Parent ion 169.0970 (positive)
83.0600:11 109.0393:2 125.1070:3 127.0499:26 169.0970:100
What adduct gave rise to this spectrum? [M+H]+. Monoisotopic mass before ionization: 168.0899. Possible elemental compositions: C8H12N2O2 (-0.9 ppm). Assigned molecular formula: C8H12N2O2. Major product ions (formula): 127.0499 C5H7N2O2+, 83.0600 C4H7N2+. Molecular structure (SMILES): CC(C)c1n[nH]c(C)c1C(=O)O. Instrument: Orbitrap ID-X. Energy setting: NCE 20.
